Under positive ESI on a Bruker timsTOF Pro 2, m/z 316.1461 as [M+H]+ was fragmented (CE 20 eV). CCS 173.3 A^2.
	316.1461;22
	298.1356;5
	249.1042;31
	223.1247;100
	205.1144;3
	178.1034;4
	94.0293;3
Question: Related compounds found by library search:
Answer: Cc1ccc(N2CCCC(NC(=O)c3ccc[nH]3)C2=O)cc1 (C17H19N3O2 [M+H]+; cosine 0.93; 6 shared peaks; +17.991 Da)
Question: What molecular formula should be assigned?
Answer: C17H18FN3O2
Question: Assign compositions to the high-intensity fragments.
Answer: 298.1356 C17H17FN3O+; 249.1042 C13H14FN2O2+; 223.1247 C12H16FN2O+; 178.1034 C11H13FN+; 94.0293 C5H4NO+
Question: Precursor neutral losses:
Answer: H2O (water) to 298.1356
Question: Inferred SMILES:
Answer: Cc1cc(F)ccc1N1CCCC(NC(=O)c2ccc[nH]2)C1=O
